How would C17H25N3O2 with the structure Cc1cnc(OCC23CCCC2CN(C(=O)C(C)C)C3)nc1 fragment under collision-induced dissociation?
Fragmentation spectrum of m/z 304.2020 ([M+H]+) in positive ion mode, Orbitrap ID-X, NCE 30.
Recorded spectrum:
LARGE [over 30%] | 124.112	194.154
MEDIUM [5 to 30%] | 107.085	111.055
